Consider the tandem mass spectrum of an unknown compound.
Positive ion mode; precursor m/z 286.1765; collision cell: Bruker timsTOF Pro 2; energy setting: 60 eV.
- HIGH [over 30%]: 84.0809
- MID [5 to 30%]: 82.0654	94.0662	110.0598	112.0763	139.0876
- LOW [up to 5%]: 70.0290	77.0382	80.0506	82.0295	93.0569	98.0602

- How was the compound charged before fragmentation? [M+H]+
- Formula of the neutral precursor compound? C13H23N3O4
- Substructures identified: carboxylic acid; amide; urea; piperidine
- Which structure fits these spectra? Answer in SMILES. C1(C(=O)NC(CC(C)C)C(=O)O)CCCN(C(N)=O)C1
